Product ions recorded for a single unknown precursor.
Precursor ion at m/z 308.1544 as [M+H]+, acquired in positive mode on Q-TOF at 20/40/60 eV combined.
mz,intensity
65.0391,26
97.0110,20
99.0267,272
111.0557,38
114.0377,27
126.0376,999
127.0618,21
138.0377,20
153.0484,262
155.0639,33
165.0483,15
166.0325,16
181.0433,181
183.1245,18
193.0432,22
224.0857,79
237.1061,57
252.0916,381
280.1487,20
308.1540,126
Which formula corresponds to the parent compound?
C14H21N5OS
What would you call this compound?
1-tert-butyl-N-[(5-ethyl-1,3-thiazol-2-yl)methyl]-N-methyl-1H-1,2,3-triazole-4-carboxamide
Candidate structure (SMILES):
CCc1cnc(CN(C)C(=O)c2cn(C(C)(C)C)nn2)s1
